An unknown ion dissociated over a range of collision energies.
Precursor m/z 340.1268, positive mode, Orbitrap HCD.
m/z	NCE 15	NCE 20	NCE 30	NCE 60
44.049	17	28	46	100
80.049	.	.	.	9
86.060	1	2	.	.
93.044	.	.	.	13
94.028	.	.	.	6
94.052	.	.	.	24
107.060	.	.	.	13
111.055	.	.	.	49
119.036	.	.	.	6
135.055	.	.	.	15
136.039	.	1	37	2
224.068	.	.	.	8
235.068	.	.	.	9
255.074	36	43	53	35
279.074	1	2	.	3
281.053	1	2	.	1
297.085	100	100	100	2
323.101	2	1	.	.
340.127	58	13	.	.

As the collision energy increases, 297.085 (C14H12F3N2O2+) gives way to 44.049 (C2H6N+) as the dominant ion.
- Fragmented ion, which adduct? [M+H]+
- Annotate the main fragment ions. 297.085 C14H12F3N2O2+; 255.074 C12H10F3N2O+; 136.039 C7H6NO2+; 135.055 C7H7N2O+; 111.055 C5H7N2O+; 107.060 C6H7N2+; 94.052 C5H6N2+; 93.044 C5H5N2+
- Give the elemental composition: C16H16F3N3O2
- Propose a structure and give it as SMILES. C(C)(N)CC(=O)Nc1ccc(Oc2ccc(C(F)(F)F)cc2)nc1
